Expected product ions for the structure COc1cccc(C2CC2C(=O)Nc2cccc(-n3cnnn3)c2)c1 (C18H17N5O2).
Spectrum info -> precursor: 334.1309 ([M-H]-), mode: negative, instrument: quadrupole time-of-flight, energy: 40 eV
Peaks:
90.0349 2
104.0385 6
115.0300 3
131.0490 56
132.0574 75
158.0358 100
159.0446 9
184.0513 23
Ion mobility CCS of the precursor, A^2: 191.2
